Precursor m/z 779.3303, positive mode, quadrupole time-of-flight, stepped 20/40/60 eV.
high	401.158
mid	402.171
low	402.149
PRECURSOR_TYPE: [2M+Na]+. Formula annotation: C21H22N4O3. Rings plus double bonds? 13.
